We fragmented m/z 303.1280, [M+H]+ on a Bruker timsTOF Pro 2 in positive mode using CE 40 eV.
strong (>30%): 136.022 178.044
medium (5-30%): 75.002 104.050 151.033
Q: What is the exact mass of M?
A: 302.1201
Q: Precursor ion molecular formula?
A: C15H19N4OS+
Q: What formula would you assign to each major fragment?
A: 178.044 C8H8N3S+
Q: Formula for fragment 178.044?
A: C8H8N3S+
Q: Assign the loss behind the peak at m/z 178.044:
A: C7H11NO
Q: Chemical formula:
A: C15H18N4OS
Q: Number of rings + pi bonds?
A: 9
Q: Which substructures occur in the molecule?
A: urea; benzene ring
Q: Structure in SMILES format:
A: CC1CCCC1NC(=O)Nc1nc(-c2ccccc2)ns1
Q: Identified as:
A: 3-(2-methylcyclopentyl)-1-(3-phenyl-1,2,4-thiadiazol-5-yl)urea
